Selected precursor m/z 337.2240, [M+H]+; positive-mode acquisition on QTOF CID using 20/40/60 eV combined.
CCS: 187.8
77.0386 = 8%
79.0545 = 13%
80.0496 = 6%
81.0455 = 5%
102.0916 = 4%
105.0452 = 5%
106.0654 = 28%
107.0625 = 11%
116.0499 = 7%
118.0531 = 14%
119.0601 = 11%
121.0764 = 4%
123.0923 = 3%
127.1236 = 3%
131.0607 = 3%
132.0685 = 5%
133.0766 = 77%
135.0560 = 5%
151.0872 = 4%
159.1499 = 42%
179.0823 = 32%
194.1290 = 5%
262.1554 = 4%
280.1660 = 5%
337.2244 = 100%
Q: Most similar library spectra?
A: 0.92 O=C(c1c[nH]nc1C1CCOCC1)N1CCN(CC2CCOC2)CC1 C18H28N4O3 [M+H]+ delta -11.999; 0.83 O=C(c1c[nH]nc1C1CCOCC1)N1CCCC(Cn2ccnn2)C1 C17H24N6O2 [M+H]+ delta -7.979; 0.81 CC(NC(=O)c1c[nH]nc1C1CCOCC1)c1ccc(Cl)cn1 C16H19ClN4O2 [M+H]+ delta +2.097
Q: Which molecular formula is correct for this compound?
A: C17H28N4O3
Q: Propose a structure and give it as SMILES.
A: COCCN1CCN(C(=O)c2c[nH]nc2C2CCOCC2)CC1C
